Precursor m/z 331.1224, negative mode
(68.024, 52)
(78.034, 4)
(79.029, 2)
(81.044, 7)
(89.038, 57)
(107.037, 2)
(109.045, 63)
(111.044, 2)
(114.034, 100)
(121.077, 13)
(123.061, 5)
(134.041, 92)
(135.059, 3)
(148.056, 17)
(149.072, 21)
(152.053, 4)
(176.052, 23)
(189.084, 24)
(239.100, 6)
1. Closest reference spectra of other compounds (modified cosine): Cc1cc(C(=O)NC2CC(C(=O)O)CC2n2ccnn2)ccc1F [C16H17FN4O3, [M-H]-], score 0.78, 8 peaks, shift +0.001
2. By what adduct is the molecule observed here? [M-H]-
3. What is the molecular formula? C16H17FN4O3
4. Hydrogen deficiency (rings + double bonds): 10
5. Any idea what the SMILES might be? Cc1ccc(C(=O)NC2CC(C(=O)O)CC2n2ccnn2)cc1F
6. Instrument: Bruker timsTOF Pro 2
7. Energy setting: 60 eV
8. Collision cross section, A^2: 178.6
